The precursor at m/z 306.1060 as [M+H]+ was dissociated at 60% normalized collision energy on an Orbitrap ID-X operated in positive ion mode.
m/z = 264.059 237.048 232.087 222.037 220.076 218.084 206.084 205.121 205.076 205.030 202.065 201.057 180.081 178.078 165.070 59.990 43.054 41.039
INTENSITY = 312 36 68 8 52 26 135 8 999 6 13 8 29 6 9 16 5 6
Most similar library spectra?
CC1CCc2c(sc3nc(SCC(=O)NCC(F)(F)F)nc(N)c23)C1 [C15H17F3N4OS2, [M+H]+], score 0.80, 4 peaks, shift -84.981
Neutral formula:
C18H15N3S
MS2 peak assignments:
264.059 C15H10N3S+, 232.087 C15H10N3+
Present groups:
thioether; benzene ring
What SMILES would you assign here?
CCCSc1nnc2c3ccccc3c3ccccc3c2n1
